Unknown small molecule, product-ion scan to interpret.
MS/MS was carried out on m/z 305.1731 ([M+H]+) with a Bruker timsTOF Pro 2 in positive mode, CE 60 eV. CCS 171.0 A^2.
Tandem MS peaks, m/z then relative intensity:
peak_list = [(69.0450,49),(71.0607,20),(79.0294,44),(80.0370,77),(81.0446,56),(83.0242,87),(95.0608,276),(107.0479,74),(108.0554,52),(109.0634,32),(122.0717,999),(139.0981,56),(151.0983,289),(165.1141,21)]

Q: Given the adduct [M+H]+, what is the neutral mass? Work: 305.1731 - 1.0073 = 304.1658 Da.
formula_candidates=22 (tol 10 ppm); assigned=C14H20N6O2; error=+3.5 ppm; rdbe=8
Candidate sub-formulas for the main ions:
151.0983 C7H11N4+, loss of C7H10N2O2
122.0717 C6H8N3+, loss of C8H13N3O2
95.0608 C5H7N2+, loss of C9H14N4O2
83.0242 C3H3N2O+, loss of C11H18N4O
80.0370 C4H4N2+, loss of C10H17N4O2
Rough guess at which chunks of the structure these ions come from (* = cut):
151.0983 *CNc1ccnc(N(C)C)n1
122.0717 *c1ccnc(N(C)C)n1
83.0242 *c1nc(C)no1
80.0370 *c1ccnc(*)n1
Conclusion: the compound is Cc1noc(C2OCCC2CNc2ccnc(N(C)C)n2)n1, formula C14H20N6O2.
